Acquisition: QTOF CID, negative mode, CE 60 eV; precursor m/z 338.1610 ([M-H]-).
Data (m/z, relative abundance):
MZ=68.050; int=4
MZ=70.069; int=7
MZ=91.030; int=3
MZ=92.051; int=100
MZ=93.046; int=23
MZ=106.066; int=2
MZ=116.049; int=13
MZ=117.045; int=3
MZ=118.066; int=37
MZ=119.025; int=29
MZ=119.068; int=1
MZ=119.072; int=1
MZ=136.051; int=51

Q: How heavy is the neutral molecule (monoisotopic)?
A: 339.1695
Q: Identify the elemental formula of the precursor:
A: C18H20N5O2-
Q: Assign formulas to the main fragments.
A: 136.051 C6H6N3O-; 119.025 C6H3N2O-; 118.066 C8H8N-; 93.046 C5H5N2-; 92.051 C6H6N-
Q: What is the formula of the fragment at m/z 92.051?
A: C6H6N-
Q: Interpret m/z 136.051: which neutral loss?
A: C12H14N2O
Q: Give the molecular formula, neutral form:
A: C18H21N5O2
Q: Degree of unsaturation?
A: 11
Q: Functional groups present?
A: amide; aniline nitrogen; urea; benzene ring; pyridine
Q: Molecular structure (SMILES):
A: NC(=O)c1ccc(NC(=O)N2CCCN(c3ccccc3)CC2)cn1
